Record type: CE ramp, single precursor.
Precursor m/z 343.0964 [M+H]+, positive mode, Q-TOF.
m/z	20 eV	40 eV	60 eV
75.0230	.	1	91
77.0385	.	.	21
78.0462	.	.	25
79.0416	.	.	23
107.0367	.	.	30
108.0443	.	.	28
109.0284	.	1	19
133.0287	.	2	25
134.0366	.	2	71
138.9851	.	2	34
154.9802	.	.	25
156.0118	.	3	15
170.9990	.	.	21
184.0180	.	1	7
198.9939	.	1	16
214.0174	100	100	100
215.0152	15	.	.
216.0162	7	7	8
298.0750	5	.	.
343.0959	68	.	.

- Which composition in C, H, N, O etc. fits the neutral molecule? C14H18N2O6S
- Give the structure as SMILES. COc1ccc(S(N)(=O)=O)cc1C(=O)N1CCC(C)(C(=O)O)C1
